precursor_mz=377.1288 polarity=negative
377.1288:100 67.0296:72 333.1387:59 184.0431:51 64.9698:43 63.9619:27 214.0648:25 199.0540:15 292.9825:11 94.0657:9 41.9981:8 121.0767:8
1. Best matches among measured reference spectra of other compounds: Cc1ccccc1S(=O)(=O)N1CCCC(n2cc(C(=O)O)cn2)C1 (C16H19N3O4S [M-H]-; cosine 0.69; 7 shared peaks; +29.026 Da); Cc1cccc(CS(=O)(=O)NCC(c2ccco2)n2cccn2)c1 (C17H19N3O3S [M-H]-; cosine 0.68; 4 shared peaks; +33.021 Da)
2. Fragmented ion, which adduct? [M-H]-
3. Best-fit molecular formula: C17H22N4O4S
4. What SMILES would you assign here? CN(C)c1cccc(S(=O)(=O)N2CCCC(n3cc(C(=O)O)cn3)C2)c1
5. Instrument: Orbitrap ID-X
6. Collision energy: merged NCE 20/30/60
